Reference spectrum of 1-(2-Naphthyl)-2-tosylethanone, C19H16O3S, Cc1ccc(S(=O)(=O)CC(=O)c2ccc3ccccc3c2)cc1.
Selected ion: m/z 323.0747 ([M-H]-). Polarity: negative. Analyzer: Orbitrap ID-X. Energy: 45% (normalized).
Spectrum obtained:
107.0497 100
195.0112 64 C9H7O3S-
323.0734 29 C19H15O3S-
169.0652 23 C12H9O-
155.0167 21 C7H7O2S-
241.1015 19
229.1005 12
